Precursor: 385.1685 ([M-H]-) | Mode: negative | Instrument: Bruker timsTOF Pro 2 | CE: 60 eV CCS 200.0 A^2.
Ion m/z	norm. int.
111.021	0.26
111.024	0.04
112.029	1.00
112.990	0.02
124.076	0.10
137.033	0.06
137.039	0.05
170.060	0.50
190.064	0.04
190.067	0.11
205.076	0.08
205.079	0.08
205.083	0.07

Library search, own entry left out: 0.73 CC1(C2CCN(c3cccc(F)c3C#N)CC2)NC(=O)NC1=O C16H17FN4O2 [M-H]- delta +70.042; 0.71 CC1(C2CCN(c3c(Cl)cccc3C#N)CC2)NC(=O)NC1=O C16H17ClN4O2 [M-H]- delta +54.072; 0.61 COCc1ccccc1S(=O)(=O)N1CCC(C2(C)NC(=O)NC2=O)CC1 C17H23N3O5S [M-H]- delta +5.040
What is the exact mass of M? 386.1754
Possible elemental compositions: C11H26N6O9 (-0.9 ppm), C20H23FN4O3 (+0.9 ppm), C19H27FO7 (+4.4 ppm), C17H27FN4O3S (-7.8 ppm), C20H28F2O3S (+7.9 ppm); 89 CHNOPSFCl formulas within 10 ppm
Composition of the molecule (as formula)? C20H23FN4O3
Note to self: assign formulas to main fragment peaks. 190.067 C11H9FNO-; 170.060 C11H8NO-; 111.021 C4H3N2O2-
Annotated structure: COCc1cc(N2CCC(C3(C)NC(=O)NC3=O)CC2)c2cc(F)ccc2n1
What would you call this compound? 5-{1-[6-fluoro-2-(methoxymethyl)quinolin-4-yl]piperidin-4-yl}-5-methylimidazolidine-2,4-dione
